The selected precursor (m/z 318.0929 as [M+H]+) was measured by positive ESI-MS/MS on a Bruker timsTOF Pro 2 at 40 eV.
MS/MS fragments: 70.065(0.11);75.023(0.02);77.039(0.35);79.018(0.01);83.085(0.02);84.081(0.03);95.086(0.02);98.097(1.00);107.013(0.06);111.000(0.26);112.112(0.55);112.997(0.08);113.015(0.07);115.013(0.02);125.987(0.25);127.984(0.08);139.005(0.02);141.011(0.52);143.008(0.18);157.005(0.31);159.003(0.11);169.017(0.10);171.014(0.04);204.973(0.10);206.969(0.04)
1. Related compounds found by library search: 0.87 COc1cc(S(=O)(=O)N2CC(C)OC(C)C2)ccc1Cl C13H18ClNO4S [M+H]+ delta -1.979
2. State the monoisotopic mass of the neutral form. 317.0852
3. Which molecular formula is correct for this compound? C14H20ClNO3S
4. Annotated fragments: 141.011 C7H6ClO+; 112.112 C7H14N+; 98.097 C6H12N+
5. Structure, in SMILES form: S(=O)(=O)(c1ccc(Cl)c(OC)c1)N1CC(C)CC(C)C1
